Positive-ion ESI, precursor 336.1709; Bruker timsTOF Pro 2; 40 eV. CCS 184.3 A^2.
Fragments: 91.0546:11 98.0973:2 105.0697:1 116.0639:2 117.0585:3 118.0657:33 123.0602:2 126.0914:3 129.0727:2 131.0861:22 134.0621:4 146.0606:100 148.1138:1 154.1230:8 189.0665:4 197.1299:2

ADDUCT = [M+H]+
NEUTRAL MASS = 335.1634
PRECURSOR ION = C20H22N3O2+
FRAGMENTS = 189.0665 C10H9N2O2+, 146.0606 C9H8NO+, 134.0621 C8H8NO+, 131.0861 C10H11+, 118.0657 C8H8N+, 117.0585 C8H7N+, 91.0546 C7H7+
DIAGNOSTIC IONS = 91.0546 = benzyl/tropylium
FORMULA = C20H21N3O2
RDBE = 12
GROUPS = lactam; urea; benzene ring
SMILES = O=C1Cc2cc(CNC(=O)NCC3CC3c3ccccc3)ccc2N1
